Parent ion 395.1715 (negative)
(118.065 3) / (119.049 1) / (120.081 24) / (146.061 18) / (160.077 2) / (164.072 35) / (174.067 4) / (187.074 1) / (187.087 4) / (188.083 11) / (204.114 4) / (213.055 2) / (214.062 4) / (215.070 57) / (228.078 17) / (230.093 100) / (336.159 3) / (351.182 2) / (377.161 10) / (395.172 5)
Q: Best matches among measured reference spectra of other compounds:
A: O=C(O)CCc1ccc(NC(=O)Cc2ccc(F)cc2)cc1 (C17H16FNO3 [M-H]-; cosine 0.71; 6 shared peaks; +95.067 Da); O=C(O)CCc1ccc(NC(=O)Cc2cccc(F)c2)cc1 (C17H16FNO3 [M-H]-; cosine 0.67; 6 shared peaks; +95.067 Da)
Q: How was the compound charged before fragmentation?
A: [M-H]-
Q: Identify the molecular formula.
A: C21H24N4O4
Q: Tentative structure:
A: Cc1nc2c(c(C)c1CCC(=O)Nc1cccc(CCC(=O)O)c1)c(=O)[nH]n2C
Q: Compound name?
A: 3-[3-(3-{1,4,6-trimethyl-3-oxo-1H,2H,3H-pyrazolo[3,4-b]pyridin-5-yl}propanamido)phenyl]propanoic acid
Q: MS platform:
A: Bruker timsTOF Pro 2
Q: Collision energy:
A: 40 eV
Q: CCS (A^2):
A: 190.9
